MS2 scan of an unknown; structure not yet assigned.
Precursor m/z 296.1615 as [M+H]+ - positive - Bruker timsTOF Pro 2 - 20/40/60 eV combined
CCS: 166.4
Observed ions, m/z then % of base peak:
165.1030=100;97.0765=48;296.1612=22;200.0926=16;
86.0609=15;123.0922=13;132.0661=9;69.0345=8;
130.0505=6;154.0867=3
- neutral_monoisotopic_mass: 295.1532
- What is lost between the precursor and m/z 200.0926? C5H8N2
- Candidate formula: C14H21N3O4
- Substructure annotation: carboxylic acid; amide; morpholine; pyrazole
- Write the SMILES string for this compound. Cc1cc(C)n(C(C)CC(=O)N2CCOC(C(=O)O)C2)n1
